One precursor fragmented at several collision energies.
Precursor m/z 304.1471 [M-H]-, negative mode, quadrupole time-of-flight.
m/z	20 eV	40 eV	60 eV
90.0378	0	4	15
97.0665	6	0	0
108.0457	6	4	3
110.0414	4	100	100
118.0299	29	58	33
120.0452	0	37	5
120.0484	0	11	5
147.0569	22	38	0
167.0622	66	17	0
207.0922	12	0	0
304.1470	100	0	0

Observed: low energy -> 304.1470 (C16H19FN3O2-) base peak; high energy -> 110.0414 (C6H5FN-) base peak.
Formula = C16H20FN3O2
Smiles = CCC(NCC(=O)Nc1ccccc1F)c1c(C)noc1C
